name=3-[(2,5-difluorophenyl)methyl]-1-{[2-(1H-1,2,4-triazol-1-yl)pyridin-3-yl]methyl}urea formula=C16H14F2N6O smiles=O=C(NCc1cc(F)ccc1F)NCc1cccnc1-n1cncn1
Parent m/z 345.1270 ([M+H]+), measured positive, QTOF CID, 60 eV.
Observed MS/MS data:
{77.039  97; 78.035  226; 92.038  27; 104.050  251 C7H6N+; 105.046  645; 107.030  31; 127.036  390 C7H5F2+; 132.056  999 C7H6N3+; 159.067  633 C8H7N4+}
Ion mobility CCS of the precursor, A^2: 169.9
